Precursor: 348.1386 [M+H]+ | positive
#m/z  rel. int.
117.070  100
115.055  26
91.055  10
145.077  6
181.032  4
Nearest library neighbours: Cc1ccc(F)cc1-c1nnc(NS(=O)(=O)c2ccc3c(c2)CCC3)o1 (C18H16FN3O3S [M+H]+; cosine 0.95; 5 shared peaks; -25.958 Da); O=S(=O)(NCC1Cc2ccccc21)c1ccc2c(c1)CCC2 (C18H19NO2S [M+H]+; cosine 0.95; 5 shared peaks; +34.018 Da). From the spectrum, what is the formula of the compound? C17H21N3O3S. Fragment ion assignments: 181.032 C9H9O2S+, 117.070 C9H9+, 115.055 C9H7+, 91.055 C7H7+. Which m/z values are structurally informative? 91.055 = benzyl/tropylium. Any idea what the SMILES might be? O=S(=O)(Nc1nnc(CC2CCCC2)o1)c1ccc2c(c1)CCC2. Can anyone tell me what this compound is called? N-[5-(cyclopentylmethyl)-1,3,4-oxadiazol-2-yl]-2,3-dihydro-1H-indene-5-sulfonamide. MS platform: Bruker timsTOF Pro 2. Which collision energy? 40 eV. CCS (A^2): 188.5.
